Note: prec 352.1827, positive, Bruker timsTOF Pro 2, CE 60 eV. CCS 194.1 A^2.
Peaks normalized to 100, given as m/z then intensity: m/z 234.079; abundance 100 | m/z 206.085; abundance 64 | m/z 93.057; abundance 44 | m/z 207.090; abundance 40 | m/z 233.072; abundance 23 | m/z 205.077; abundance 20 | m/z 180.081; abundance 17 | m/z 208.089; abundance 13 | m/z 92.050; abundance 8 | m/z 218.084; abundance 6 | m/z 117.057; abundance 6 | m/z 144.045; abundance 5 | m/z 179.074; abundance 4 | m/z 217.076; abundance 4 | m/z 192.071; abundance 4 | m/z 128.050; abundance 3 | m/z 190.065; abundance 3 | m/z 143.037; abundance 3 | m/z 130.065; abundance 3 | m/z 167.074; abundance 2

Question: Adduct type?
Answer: [M+H]+
Question: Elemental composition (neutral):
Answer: C21H22FN3O
Question: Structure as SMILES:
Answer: O=C(NCCC1(F)CCC1)c1cc2ccccc2n1Cc1ccncc1
Question: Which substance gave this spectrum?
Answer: N-[2-(1-fluorocyclobutyl)ethyl]-1-[(pyridin-4-yl)methyl]-1H-indole-2-carboxamide
